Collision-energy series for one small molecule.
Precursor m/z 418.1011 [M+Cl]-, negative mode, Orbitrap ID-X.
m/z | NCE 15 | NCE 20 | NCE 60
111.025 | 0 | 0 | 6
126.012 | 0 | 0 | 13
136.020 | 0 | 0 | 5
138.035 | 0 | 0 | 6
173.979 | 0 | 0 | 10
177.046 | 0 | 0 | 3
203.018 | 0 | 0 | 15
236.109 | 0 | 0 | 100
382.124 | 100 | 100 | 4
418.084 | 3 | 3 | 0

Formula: C17H22FN3O4S
Smiles: CCOc1ccc(S(=O)(=O)Nc2cnn(CC3CCOCC3)c2)cc1F
